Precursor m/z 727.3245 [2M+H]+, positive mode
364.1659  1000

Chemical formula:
C21H21N3O3
Report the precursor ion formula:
C42H43N6O6+
MS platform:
Bruker timsTOF Pro 2
Collision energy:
20 eV
CCS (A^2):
271.0
